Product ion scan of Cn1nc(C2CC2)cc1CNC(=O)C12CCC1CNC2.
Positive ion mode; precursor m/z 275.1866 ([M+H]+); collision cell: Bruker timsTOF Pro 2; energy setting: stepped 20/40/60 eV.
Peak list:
77.0391 3 C6H5+
79.0545 2 C6H7+
80.0504 2 C5H6N+
93.0577 2 C6H7N+
94.0658 15 C6H8N+
95.0609 2 C5H7N2+
96.0815 19 C6H10N+
119.0606 3 C7H7N2+
123.0923 5 C7H11N2+
124.0765 4 C7H10NO+
135.0926 100 C8H11N2+
152.1188 11 C8H14N3+
153.1028 4 C8H13N2O+
275.1870 63 C15H23N4O+
Ion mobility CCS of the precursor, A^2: 169.8
